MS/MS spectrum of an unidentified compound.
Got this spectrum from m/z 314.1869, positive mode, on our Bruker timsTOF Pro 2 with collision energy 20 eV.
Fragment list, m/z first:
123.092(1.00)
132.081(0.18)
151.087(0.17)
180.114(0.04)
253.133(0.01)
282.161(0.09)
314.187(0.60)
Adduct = [M+H]+
Formula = C18H23N3O2
Groups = amide, methoxy, benzene ring, pyrazole
Smiles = COC1(c2ccccc2)CN(C(=O)C(C)c2c(C)n[nH]c2C)C1
